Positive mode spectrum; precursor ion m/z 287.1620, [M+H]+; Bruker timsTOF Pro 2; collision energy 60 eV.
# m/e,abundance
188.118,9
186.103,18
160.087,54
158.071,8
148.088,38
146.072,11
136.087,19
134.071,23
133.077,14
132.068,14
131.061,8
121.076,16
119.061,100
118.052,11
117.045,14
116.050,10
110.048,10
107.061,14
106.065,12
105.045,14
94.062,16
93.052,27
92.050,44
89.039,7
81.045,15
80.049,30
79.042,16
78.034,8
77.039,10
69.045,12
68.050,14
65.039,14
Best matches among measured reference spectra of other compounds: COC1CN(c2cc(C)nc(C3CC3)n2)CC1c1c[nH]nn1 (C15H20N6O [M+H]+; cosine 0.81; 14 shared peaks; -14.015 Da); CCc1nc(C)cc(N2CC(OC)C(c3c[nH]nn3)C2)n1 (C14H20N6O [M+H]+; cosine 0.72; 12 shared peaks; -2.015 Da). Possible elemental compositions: C14H18N6O (+1.8 ppm), C10H23FN2O6 (+2.5 ppm), C10H24ClFN4O2 (-8.6 ppm), C8H23ClN6O3 (+9.5 ppm); 20 CHNOPSFCl formulas within 10 ppm. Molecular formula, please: C14H18N6O. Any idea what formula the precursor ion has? C14H19N6O+. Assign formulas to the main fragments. 160.087 C9H10N3+, 148.088 C8H10N3+, 119.061 C7H7N2+. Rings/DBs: 9. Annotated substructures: methoxy, pyrrolidine, pyrimidine. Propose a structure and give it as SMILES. COC1CN(c2ccnc(C3CC3)n2)CC1c1c[nH]nn1.
